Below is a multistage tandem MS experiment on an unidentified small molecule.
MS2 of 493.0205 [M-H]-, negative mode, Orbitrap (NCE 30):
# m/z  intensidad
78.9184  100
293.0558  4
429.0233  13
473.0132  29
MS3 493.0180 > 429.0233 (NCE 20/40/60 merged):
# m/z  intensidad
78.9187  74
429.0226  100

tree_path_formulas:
C24H15BrFN2O4- -(CHFO2)-> C23H14BrN2O2-
{"formula": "C24H16BrFN2O4", "smiles": "O=C(O)Cc1ccc2oc(-c3ccc(NC(=O)C=Cc4ccc(Br)cc4)c(F)c3)nc2c1"}
